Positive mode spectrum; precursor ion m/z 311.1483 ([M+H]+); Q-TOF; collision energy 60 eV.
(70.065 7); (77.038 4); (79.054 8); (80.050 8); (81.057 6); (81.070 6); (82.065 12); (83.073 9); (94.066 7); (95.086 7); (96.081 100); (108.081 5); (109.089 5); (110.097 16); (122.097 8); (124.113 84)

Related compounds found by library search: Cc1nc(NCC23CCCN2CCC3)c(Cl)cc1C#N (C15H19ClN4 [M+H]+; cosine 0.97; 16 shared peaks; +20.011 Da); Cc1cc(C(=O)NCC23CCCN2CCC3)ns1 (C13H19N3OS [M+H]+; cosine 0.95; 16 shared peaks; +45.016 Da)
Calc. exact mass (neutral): 310.1405
What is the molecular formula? C15H17F3N4
Which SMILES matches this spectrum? N#Cc1ccc(C(F)(F)F)nc1NCC12CCCN1CCC2
